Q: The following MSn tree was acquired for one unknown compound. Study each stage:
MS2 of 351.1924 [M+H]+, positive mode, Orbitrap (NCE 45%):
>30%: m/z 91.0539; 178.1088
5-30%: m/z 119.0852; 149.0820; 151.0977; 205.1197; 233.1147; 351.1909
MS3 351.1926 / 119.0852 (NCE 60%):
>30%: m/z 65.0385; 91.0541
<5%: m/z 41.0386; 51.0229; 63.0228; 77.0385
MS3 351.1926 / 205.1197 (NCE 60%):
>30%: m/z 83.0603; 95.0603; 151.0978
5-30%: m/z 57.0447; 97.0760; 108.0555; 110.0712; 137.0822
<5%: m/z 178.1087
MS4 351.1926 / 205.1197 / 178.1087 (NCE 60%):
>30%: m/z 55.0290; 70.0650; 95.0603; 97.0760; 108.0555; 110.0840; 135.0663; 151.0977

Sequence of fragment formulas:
C19H23N6O+, minus C10H12N6O gives C9H11+
C19H23N6O+, minus C10H10O gives C9H13N6+, minus CHN gives C8H12N5+
formula	C19H22N6O
smiles	CCC(C(=O)Nc1cnn(-c2ncc(N(C)C)cn2)c1)c1ccccc1
